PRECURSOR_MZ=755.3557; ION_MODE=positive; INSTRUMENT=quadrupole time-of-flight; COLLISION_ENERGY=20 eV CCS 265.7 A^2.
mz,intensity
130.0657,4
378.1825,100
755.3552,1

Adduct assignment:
[2M+H]+
Mass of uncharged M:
377.1739
Which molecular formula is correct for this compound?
C22H23N3O3
Which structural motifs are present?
amide; lactam; methoxy; benzene ring; indole
Tentative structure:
COc1ccc(N2CC(C(=O)N(C)Cc3cc4ccccc4[nH]3)CC2=O)cc1
